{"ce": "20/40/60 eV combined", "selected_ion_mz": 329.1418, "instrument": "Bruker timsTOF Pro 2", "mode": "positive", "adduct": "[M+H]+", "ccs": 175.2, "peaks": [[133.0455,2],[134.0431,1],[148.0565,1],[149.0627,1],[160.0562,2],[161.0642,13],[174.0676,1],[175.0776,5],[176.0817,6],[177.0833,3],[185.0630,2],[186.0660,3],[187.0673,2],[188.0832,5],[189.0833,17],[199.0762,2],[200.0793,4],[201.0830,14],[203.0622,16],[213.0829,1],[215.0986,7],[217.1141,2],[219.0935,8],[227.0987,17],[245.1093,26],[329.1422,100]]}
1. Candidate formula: C17H17FN4O2
2. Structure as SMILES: Cc1cc(N2CC(O)CC2c2nnc(C)o2)c2cc(F)ccc2n1
